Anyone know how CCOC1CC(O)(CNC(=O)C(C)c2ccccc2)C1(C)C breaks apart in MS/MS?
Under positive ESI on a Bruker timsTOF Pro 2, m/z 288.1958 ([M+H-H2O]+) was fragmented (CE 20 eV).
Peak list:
abundant at m/z 105.0705 [C8H9+] / 110.0971 [C7H12N+] / 111.0808 [C7H11O+] / 156.1390 [C9H18NO+].
less abundant at m/z 68.0504 [C4H6N+] / 93.0704 [C7H9+] / 95.0861 [C7H11+] / 134.0970 [C9H12N+] / 139.1124 [C9H15O+] / 150.0916 [C9H12NO+] / 242.1539 [C16H20NO+] / 288.1963 [C18H26NO2+].
low abundance at m/z 112.1131 [C7H14N+].
CCS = 167.7
